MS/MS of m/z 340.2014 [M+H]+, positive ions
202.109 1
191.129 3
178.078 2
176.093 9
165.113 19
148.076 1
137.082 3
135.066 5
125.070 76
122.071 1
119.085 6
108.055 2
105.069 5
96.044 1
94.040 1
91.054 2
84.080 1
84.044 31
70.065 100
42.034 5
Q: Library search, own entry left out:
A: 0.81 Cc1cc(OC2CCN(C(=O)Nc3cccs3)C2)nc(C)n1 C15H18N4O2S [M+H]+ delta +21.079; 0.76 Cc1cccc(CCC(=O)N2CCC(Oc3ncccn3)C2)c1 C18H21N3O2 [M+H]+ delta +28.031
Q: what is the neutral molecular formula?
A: C20H25N3O2
Q: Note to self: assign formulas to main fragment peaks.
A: 176.093 C10H12N2O+; 125.070 C6H9N2O+; 119.085 C9H11+; 105.069 C8H9+; 84.044 C4H6NO+; 70.065 C4H8N+; 42.034 C2H4N+
Q: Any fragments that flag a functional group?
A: 91.054 = benzyl/tropylium, 70.065 = pyrrolinium (proline/pyrrolidine immonium)
Q: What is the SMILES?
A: Cc1nc(C)cc(OC2CCN(C(=O)CCc3cccc(C)c3)C2)n1
Q: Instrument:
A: Orbitrap ID-X
Q: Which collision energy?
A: 60% (normalized)
